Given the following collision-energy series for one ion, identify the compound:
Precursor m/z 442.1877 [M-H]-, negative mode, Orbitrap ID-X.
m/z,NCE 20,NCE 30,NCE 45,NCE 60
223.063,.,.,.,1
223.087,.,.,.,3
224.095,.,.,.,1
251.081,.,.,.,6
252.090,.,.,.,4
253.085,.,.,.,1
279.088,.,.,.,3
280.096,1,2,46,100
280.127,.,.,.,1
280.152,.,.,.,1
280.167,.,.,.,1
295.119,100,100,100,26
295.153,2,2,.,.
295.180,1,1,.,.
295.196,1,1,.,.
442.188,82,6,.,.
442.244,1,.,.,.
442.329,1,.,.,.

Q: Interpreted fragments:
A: 295.119 C16H15N4O2-
Q: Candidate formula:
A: C25H25N5O3
Q: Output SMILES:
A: COc1ccc(-c2cc3nc4c(c(=O)n3[nH]2)CCN(C(=O)Nc2ccc(C)cc2C)C4)cc1
